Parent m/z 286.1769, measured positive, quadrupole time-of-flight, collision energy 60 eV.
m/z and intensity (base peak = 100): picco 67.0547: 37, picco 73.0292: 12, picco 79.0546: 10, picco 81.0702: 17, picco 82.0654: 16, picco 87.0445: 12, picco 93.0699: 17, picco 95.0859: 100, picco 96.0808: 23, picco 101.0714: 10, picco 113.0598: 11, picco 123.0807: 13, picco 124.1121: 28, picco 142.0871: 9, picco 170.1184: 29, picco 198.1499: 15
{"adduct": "[M+H]+", "neutral_mass": "285.1689", "precursor_ion": "C13H24N3O4+", "fragments": "170.1184 C9H16NO2+, 124.1121 C8H14N+, 96.0808 C6H10N+, 95.0859 C7H11+, 93.0699 C7H9+, 82.0654 C5H8N+, 81.0702 C6H9+, 67.0547 C5H7+", "formula": "C13H23N3O4", "name": "rac-ethyl (2R,3R,6S)-1-[2-(carbamoylamino)-2-oxoethyl]-2,6-dimethylpiperidine-3-carboxylate", "smiles": "CCOC(=O)C1CCC(C)N(CC(=O)NC(N)=O)C1C"}
